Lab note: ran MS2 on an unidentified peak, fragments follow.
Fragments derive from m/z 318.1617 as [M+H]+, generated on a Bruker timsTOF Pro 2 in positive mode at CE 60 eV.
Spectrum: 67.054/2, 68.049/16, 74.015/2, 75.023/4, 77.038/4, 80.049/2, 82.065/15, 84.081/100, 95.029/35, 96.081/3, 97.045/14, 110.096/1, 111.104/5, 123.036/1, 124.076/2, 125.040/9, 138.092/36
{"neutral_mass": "317.1540", "precursor_ion": "C17H21FN3O2+", "fragments": "138.092 C8H12NO+; 95.029 C6H4F+; 84.081 C5H10N+", "diagnostic_ions": "77.038 = phenyl", "formula": "C17H20FN3O2", "rdbe": "9", "groups": "amide; benzene ring; pyrrolidine; pyrazole; aryl fluoride", "smiles": "O(CCC(=O)N1CCCC1Cn1cccn1)c1ccc(F)cc1"}
